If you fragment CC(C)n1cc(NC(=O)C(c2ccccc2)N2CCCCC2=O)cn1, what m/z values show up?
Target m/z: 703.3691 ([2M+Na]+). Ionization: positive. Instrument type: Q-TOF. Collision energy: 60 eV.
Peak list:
363.1794, 100 = C19H24N4NaO2+
188.1065, 6 = C12H14NO+
